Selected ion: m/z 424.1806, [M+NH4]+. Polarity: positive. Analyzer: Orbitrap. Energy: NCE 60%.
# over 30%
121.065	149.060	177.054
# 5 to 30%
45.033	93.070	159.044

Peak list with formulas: 177.054 C10H9O3+, 149.060 C9H9O2+, 121.065 C8H9O+. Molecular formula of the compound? C17H26O11. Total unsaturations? 5. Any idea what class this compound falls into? Prenol lipids / Terpene glycosides. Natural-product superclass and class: Terpenoids; Monoterpenoids; Iridoids monoterpenoids. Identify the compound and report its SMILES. COC(=O)C1=COC(OC2OC(CO)C(O)C(O)C2O)C2C1C(O)CC2(C)O. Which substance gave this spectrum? Shanzhiside methyl ester.
